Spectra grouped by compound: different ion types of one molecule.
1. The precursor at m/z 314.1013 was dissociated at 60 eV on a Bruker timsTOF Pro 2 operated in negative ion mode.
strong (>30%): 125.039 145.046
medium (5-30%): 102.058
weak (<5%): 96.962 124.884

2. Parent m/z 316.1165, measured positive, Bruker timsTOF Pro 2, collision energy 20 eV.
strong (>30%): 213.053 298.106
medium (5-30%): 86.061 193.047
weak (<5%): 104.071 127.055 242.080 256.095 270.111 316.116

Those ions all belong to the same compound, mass 315.1086 from 314.1013 as [M-H]-; 315.1092 from 316.1165 as [M+H]+.
formula: C15H16F3NO3
fragments: from the [M+H]+ precursor, 298.106 C15H15F3NO2+; 242.080 C12H11F3NO+; 213.053 C11H8F3O+; 104.071 C4H10NO2+; 86.061 C4H8NO+
smiles: CC(CNC(=O)C1CC1c1ccc(C(F)(F)F)cc1)C(=O)O
